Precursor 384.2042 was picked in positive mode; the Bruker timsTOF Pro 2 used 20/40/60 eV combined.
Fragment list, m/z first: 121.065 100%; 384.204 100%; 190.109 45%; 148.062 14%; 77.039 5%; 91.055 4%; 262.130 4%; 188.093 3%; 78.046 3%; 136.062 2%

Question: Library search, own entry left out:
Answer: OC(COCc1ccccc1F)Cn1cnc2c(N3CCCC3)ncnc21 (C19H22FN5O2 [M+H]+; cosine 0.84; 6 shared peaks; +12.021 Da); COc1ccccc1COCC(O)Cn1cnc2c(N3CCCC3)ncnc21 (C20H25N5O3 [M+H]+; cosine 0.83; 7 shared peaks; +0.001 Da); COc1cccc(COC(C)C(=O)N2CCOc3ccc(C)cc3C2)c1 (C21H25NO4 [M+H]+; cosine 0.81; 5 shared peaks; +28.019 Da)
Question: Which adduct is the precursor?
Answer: [M+H]+
Question: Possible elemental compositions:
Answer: C15H28F3N5OS (+0.7 ppm), C20H25N5O3 (+3.1 ppm), C15H31FN3O5P (-4.2 ppm), C17H27ClFN7 (-8.2 ppm); 52 CHNOPSFCl formulas within 10 ppm
Question: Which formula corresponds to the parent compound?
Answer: C20H25N5O3
Question: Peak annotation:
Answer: 262.130 C12H16N5O2+, 190.109 C9H12N5+, 188.093 C9H10N5+, 148.062 C6H6N5+, 121.065 C8H9O+, 91.055 C7H7+, 77.039 C6H5+
Question: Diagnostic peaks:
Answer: 136.062 = protonated adenine, 121.065 = methoxybenzyl, 91.055 = benzyl/tropylium, 77.039 = phenyl
Question: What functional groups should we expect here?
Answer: alcohol, methoxy, benzene ring, pyrrolidine, imidazole, pyrimidine
Question: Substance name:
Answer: 1-[(4-methoxyphenyl)methoxy]-3-[6-(pyrrolidin-1-yl)-9H-purin-9-yl]propan-2-ol
Question: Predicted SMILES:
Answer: COc1ccc(COCC(O)Cn2cnc3c(N4CCCC4)ncnc32)cc1
